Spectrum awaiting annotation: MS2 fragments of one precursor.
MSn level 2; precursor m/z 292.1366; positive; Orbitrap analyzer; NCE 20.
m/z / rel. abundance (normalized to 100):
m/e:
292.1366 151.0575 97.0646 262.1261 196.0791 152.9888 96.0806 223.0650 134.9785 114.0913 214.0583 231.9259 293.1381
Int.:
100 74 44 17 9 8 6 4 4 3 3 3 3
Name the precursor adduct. [M+H-H2O]+. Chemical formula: C16H23NO3S. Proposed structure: O=C(NCC1(O)CCOCC1)C1(c2cccs2)CCCC1.
